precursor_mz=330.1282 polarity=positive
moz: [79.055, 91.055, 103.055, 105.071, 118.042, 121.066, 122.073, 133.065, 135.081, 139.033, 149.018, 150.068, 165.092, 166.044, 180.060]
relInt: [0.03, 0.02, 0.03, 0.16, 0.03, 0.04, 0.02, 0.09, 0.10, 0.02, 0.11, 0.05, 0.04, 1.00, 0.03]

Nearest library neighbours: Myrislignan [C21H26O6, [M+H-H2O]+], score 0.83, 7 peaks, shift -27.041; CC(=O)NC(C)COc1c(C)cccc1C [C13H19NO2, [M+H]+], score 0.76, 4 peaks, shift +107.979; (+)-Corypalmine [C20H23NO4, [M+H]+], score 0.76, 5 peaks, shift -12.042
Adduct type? [M+H]+
Molecular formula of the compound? C17H19N3O2S
What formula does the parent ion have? C17H20N3O2S+
Determine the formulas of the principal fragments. 166.044 C7H8N3S+; 149.018 C7H5N2S+; 135.081 C9H11O+; 133.065 C9H9O+; 105.071 C8H9+
Anything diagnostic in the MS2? 91.055 = benzyl/tropylium
List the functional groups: methoxy, benzene ring, thiophene, pyrimidine
Identify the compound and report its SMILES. COCC(Nc1ncnc2scc(C)c12)c1cccc(OC)c1
Which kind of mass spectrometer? Bruker timsTOF Pro 2
Collision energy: 40 eV
